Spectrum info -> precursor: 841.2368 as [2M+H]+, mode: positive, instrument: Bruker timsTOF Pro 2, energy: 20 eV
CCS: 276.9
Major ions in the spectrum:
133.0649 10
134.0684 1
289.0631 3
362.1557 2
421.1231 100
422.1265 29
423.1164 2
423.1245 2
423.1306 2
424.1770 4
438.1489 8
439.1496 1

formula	C20H21FN2O5S
name	N-(3,4-dihydro-2H-1-benzopyran-4-yl)-4-fluoro-3-(morpholine-4-sulfonyl)benzamide
smiles	O=C(NC1CCOc2ccccc21)c1ccc(F)c(S(=O)(=O)N2CCOCC2)c1
